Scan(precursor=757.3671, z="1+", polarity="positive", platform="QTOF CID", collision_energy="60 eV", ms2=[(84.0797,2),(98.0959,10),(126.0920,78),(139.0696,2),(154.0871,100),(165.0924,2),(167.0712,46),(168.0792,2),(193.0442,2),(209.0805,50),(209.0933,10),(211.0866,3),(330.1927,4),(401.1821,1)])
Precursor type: [2M+H]+. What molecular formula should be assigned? C19H26N2O6. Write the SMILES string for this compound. O=C1CCCCCN1CC(=O)NC(CC(=O)O)c1ccc(OC)c(OC)c1.
